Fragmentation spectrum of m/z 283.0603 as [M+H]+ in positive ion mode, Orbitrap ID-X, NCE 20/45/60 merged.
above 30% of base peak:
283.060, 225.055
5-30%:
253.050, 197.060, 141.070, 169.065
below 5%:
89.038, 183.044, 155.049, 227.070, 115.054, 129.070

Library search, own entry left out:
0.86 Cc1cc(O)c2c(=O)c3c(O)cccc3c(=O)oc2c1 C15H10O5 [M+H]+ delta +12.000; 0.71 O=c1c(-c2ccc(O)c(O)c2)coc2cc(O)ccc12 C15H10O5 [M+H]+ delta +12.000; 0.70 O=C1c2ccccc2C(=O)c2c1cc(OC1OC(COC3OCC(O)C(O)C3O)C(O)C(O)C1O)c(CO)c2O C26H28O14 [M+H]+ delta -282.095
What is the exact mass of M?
282.0528
Formulas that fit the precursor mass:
C6H14ClF3N4OS (+0.5 ppm), C16H10O5 (+0.7 ppm), C7H12F2N6S2 (-1.0 ppm); 23 CHNOPSFCl formulas within 5 ppm
Formula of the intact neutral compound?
C16H10O5
Give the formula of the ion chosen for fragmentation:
C16H11O5+
Can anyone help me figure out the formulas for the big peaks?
253.050 C15H9O4+, 225.055 C14H9O3+, 89.038 C7H5+
What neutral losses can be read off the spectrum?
CH2O (formaldehyde) to 253.050
So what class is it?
Isoflavonoids
Structure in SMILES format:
O=c1c(-c2ccc3c(c2)OCO3)coc2cc(O)ccc12
Identify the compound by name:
Pseudobaptigenin
Organism(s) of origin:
Trifolium pratense, Spatholobus suberectus, Dalbergia spruceana, Dalbergia frutescens
